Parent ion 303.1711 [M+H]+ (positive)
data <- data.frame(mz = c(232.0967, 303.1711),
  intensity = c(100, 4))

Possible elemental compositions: C8H24FN6O3P (+2.2 ppm), C17H22N2O3 (+2.6 ppm), C15H24F2N2S (+3.3 ppm), C16H27ClO3 (-3.5 ppm), C14H26ClF3O (+4.6 ppm); 11 CHNOPSFCl formulas within 5 ppm
Elemental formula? C17H22N2O3
Report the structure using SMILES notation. C(c1c(C)[nH]c2c(OC)ccc(OC)c2c1=O)N1CCCC1
Instrument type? Orbitrap ID-X
CE: NCE 20%
